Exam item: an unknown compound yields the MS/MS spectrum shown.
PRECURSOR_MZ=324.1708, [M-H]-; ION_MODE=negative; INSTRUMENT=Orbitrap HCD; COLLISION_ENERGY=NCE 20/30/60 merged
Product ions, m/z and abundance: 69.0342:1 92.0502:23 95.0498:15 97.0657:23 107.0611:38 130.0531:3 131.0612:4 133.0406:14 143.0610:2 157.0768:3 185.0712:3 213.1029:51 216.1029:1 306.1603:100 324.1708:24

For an [M-H]- ion, the uncharged species has mass 324.1708 + 1.0073 = 325.1781 Da.
13 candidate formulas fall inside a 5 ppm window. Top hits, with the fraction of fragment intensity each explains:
C9H21F2N9O2 -1.7 ppm, 92%
C19H23N3O2 -2.9 ppm, 100%
C10H25FN7O2P -3.3 ppm, 93%
Since C19H23N3O2 explains more fragment intensity than any rival, it was chosen (-2.9 ppm, RDBE 10).
What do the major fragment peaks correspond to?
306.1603 C19H20N3O-, loss of water (H2O)
213.1029 C13H13N2O-, loss of C6H9NO
157.0768 C10H9N2-, loss of C9H13NO2
133.0406 C7H5N2O-, loss of C12H17NO
131.0612 C8H7N2-, loss of C11H15NO2
107.0611 C6H7N2-, loss of C13H15NO2
97.0657 C6H9O-, loss of C13H13N3O
95.0498 C6H7O-, loss of C13H15N3O
92.0502 C6H6N-, loss of C13H16N2O2
These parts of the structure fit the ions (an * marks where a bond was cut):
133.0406 *C(=O)Nc1ccccc1N
107.0611 *Nc1ccccc1N
Formula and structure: C19H23N3O2; Nc1ccccc1NC(=O)CCCCCC(=O)Nc1ccccc1
Class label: Anilides
